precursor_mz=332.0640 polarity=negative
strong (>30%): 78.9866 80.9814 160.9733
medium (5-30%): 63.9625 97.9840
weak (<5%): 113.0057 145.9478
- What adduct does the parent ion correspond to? [M-H]-
- Formula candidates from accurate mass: C14H21ClNO2PS (-1.9 ppm), C13H19NO5S2 (+2.4 ppm), C14H7N9O2 (-3.0 ppm), C12H6F3N9 (+4.4 ppm), C11H16ClF4N3S (+7.0 ppm); 82 CHNOPSFCl formulas within 10 ppm
- Give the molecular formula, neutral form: C13H19NO5S2
- Composition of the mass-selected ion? C13H18NO5S2-
- Major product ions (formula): 160.9733 C5H5O2S2-, 80.9814 C4HS-, 78.9866 CH3O2S-, 63.9625 O2S-
- Annotated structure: CC(C)CN(CCC(=O)O)C(=O)c1ccc(S(C)(=O)=O)s1
- Instrument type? Bruker timsTOF Pro 2
- Collision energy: 60 eV
- CCS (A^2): 177.1
